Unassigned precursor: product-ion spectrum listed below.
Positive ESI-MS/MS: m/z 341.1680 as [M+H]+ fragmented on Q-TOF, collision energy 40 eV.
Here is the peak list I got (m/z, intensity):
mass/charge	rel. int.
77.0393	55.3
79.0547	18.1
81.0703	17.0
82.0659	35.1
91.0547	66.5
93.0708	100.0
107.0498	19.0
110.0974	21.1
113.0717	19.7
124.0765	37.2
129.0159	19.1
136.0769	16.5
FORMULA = C17H22F2N2O3
SMILES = CC(COc1ccc(F)cc1F)NC(=O)N1CCC2(CCO2)CC1
